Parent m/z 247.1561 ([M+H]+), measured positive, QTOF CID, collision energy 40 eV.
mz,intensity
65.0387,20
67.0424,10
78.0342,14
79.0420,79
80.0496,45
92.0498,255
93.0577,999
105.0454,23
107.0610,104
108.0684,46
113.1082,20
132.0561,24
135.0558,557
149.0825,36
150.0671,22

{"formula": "C13H18N4O", "smiles": "CC(C)(C)Cc1nnc(NCc2cccnc2)o1", "name": "5-(2,2-dimethylpropyl)-N-[(pyridin-3-yl)methyl]-1,3,4-oxadiazol-2-amine"}
